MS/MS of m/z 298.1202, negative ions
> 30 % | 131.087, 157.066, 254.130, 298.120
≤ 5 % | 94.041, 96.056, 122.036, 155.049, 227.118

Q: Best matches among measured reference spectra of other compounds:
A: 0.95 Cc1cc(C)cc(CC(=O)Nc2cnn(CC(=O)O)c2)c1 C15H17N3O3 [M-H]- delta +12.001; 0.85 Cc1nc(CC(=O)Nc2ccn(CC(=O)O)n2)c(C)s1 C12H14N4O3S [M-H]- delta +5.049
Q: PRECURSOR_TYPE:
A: [M-H]-
Q: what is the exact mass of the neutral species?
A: 299.1270
Q: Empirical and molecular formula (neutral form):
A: C16H17N3O3
Q: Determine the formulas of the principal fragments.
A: 254.130 C15H16N3O-; 157.066 C11H9O-; 131.087 C10H11-
Q: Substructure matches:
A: carboxylic acid; amide; benzene ring; pyrazole
Q: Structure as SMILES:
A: O=C(O)Cn1cc(NC(=O)Cc2ccc3c(c2)CCC3)cn1
Q: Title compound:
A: 2-{4-[2-(2,3-dihydro-1H-inden-5-yl)acetamido]-1H-pyrazol-1-yl}acetic acid
Q: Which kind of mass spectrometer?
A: Bruker timsTOF Pro 2
Q: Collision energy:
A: stepped 20/40/60 eV
Q: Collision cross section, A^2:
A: 169.5
